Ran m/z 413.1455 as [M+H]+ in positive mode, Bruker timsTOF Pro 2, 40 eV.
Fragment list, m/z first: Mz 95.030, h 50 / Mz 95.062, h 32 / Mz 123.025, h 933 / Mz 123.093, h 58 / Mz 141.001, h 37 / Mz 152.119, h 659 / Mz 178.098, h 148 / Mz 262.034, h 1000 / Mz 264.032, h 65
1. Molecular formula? C21H21FN4O2S
2. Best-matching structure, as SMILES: Cc1cc(NC(=O)c2cccc(F)c2)sc1C(=O)N1CCCC(c2ncc[nH]2)C1
3. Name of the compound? 3-fluoro-N-{5-[3-(1H-imidazol-2-yl)piperidine-1-carbonyl]-4-methylthiophen-2-yl}benzamide
